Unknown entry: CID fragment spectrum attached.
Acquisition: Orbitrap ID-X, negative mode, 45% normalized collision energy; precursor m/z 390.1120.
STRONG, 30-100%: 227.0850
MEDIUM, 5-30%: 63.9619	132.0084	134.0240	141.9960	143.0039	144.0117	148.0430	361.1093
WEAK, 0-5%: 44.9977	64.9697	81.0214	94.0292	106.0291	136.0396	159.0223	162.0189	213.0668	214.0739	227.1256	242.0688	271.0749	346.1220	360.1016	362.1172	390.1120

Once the [M-H]- adduct is accounted for, M = 390.1120 + 1.0073 = 391.1193 Da.
Only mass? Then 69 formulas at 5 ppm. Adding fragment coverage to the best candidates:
C13H22ClN7O3S -0.2 ppm, 95%
C11H18FN9O4S +1.6 ppm, 95%
C18H21N3O5S -2.3 ppm, 95%
Result: C18H21N3O5S (-2.3 ppm, RDBE 10). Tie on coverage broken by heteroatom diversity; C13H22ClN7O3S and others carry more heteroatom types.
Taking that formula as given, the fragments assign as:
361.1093 C17H19N3O4S-, loss of CHO
227.0850 C10H15N2O2S-, loss of C8H5NO3
148.0430 C5H10NO2S-, loss of C13H10N2O3
144.0117 C5H6NO2S-, loss of C13H14N2O3
143.0039 C5H5NO2S-, loss of C13H15N2O3
141.9960 C5H4NO2S-, loss of C13H16N2O3
134.0240 C7H4NO2-, loss of C11H16N2O3S
132.0084 C7H2NO2-, loss of C11H18N2O3S
63.9619 O2S-, loss of C18H20N3O3
Substructure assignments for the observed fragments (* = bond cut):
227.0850 *c1cc(S(=O)(=O)N2CCCCC2)cn1C
148.0430 *S(=O)(=O)N1CCCCC1
144.0117 *c1cc(S(*)(=O)=O)cn1C
143.0039 *c1cc(S(*)(=O)=O)cn1C
Annotation: Cn1cc(S(=O)(=O)N2CCCCC2)cc1C(=O)Nc1ccc2c(c1)OCO2, C18H21N3O5S
